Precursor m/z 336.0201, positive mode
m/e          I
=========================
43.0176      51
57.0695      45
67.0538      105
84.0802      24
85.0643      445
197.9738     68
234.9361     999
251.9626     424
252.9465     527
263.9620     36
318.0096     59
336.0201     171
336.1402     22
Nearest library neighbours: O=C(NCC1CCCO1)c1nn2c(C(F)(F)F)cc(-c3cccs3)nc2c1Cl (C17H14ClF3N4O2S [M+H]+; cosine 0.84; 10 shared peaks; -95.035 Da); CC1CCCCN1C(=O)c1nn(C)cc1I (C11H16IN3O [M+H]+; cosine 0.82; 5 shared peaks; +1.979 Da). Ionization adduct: [M+H]+. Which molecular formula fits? C10H14IN3O2. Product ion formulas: 251.9626 C5H7IN3O+, 234.9361 C5H4IN2O+, 85.0643 C5H9O+. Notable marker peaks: 57.0695 = butyl cation. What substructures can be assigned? amide; pyrazole. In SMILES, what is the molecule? c1c(I)c(C(=O)NCC2CCCO2)nn1C. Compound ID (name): 4-iodo-1-methyl-N-(tetrahydro-2-furanylmethyl)-1H-pyrazole-3-carboxamide. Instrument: Orbitrap ID-X. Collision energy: NCE 30.
